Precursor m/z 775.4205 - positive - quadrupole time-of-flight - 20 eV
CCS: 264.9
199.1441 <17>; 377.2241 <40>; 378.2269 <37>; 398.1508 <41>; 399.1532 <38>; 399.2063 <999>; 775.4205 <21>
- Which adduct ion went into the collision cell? [2M+Na]+
- Give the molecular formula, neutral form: C21H29FN2O3
- Suggested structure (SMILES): CCCC(=O)N1CCCC(C(=O)NC2(c3ccc(F)cc3)CCOCC2)C1
